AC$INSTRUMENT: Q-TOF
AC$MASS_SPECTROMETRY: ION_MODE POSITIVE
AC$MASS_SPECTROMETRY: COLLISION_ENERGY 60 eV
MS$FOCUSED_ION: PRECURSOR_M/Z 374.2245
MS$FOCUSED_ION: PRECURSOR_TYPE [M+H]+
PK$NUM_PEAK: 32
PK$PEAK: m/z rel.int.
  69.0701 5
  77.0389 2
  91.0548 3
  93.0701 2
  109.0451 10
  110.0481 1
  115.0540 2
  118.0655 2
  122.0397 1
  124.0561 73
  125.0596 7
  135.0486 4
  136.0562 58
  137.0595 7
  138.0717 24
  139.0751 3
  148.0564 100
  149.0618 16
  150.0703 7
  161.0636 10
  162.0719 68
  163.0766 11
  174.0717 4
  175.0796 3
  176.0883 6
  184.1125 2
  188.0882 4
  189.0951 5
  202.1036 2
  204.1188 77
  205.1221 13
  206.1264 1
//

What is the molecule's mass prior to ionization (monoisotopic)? 373.2166
Which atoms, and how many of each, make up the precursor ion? C21H29FN3O2+
Which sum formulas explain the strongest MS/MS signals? 204.1188 C13H15FN+, 162.0719 C10H9FN+, 148.0564 C9H7FN+, 136.0562 C8H7FN+, 124.0561 C7H7FN+
Annotate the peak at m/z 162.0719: C10H9FN+
Anyone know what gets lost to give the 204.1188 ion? C8H14N2O2
Characteristic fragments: 109.0451 = fluorobenzyl
Which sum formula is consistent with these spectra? C21H28FN3O2
Ring/double-bond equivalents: 9
Groups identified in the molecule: amide; aniline nitrogen; benzene ring; piperidine; aryl fluoride
Which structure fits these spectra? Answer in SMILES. CC(=O)NC1CCCN(C(=O)CN2CC3(CCCC3)c3c(F)cccc32)C1
